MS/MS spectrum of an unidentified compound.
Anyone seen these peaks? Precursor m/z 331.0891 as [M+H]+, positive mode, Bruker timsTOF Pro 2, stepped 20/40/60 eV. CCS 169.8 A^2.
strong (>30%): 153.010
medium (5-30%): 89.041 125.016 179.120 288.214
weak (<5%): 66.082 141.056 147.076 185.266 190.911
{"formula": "C14H19ClN2O3S", "smiles": "CCNS(=O)(=O)C1CCN(C(=O)c2ccc(Cl)cc2C)C1", "name": "1-(4-chloro-2-methylbenzoyl)-N-ethylpyrrolidine-3-sulfonamide"}
